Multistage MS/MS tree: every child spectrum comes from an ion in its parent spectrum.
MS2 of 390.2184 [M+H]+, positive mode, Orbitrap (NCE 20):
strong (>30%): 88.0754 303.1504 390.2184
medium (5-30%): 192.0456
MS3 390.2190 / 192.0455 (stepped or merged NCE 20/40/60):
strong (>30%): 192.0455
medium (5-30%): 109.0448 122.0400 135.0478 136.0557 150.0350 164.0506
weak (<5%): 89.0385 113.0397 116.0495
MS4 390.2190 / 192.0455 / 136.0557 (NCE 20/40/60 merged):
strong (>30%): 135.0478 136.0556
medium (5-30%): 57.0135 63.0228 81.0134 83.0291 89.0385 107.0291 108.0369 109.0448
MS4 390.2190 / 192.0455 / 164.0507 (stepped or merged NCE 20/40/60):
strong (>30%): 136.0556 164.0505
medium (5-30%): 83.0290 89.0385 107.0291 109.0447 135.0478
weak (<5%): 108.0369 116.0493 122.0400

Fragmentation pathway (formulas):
C21H29FN3O3+, minus C11H22N2O gives C10H7FNO2+, minus C2O2 gives C8H7FN+
C21H29FN3O3+, minus C11H22N2O gives C10H7FNO2+, minus CO gives C9H7FNO+
Q: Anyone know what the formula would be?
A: C21H28FN3O3
Q: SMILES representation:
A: O=C1CCc2cc(C(=O)NCC3(N4CCOCC4)CCCCC3)c(F)cc2N1
